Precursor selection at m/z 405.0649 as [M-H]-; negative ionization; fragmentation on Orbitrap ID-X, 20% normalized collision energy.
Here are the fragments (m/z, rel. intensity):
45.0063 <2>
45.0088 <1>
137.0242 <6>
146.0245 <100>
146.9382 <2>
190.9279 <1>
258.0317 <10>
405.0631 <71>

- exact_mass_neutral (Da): 406.0720
- Identify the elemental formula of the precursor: C22H14ClN2O4-
- Main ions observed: 258.0317 C14H9ClNO2-, 146.0245 C8H4NO2-
- Can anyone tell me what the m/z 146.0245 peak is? C8H4NO2-
- Lost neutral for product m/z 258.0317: C8H5NO2
- Proposed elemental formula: C22H15ClN2O4
- Total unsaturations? 16
- Chemotaxonomic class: Benzene and substituted derivatives / Anilides
- Which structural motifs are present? amide; imide; phenol; benzene ring; aryl chloride
- Molecule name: CPPHA
- Structure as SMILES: c1ccc2c(c1)C(=O)N(Cc1cc(Cl)ccc1NC(=O)c1ccccc1O)C2=O
